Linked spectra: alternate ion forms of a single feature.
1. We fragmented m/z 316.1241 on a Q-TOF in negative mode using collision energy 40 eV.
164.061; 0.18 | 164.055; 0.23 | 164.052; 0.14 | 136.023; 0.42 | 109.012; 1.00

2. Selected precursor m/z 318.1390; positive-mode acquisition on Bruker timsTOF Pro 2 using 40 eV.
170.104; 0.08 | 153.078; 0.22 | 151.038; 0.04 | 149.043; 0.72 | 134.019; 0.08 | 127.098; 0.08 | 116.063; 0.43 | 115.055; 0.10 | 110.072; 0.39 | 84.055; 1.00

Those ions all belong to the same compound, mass 317.1314 from 316.1241 as [M-H]-, 317.1317 from 318.1390 as [M+H]+.
FORMULA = C15H19N5OS
FRAGMENTS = from the [M-H]- precursor, 164.055 C9H10NS-, 136.023 C7H6NS-, 109.012 C6H5S-
SMILES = CC(NC(=O)NC1CCSc2ccccc21)c1nncn1C
